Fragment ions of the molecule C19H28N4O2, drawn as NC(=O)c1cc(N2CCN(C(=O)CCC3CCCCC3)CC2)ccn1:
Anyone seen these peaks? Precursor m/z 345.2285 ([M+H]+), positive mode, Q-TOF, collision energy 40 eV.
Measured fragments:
93.070 9 C7H9+
95.086 10 C7H11+
121.076 11 C7H9N2+
162.103 36 C9H12N3+
164.119 100 C9H14N3+
207.125 47 C10H15N4O+
300.208 30 C18H26N3O+
345.229 9 C19H29N4O2+
CCS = 194.5
